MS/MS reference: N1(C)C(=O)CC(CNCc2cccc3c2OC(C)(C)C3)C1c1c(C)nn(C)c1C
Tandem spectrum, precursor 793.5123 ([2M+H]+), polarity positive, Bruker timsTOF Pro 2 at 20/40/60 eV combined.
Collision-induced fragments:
161.0966 100 C11H13O+
190.1234 17 C12H16NO+
208.1452 15 C11H18N3O+
287.1757 5 C17H23N2O2+
397.2615 81 C23H33N4O2+
CCS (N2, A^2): 287.4
